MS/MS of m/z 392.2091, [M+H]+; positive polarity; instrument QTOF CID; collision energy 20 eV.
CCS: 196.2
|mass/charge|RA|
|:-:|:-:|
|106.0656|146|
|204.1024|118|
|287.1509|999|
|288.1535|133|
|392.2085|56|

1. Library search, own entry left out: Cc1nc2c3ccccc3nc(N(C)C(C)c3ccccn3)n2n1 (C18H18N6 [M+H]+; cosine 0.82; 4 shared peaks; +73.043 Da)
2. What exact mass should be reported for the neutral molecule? 391.2008
3. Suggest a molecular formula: C22H25N5O2
4. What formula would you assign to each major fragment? 287.1509 C15H19N4O2+; 204.1024 C12H14NO2+; 106.0656 C7H8N+
5. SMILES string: CC1(C)CCc2[nH]c(=O)c(C(=O)Nc3ccn(CCc4ccncc4)n3)cc2C1
